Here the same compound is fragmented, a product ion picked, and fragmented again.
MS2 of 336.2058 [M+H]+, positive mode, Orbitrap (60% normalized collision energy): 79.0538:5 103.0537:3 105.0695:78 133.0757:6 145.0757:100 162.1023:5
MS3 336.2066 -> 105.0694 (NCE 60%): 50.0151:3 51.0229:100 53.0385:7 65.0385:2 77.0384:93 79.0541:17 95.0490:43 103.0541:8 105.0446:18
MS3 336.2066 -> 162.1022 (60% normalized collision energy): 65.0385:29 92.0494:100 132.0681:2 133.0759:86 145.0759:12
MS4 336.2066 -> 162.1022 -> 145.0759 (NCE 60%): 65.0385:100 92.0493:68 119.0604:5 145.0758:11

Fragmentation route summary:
C21H26N3O+ -(C13H17N3O)-> C8H9+
C21H26N3O+ -(C12H14O)-> C9H12N3+ -(H3N)-> C9H9N2+
Formula	C21H25N3O
Smiles	CC(C)C(=O)NCCc1nc2ccccc2n1C(C)c1ccccc1
